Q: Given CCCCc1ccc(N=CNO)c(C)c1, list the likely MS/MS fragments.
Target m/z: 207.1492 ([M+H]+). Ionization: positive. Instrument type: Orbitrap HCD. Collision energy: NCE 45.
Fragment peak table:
strong (>30%): 130.0651 147.0917 175.1233
medium (5-30%): 118.0651 120.0807 174.1281 189.1390
weak (<5%): 131.0729 173.1202 190.1468
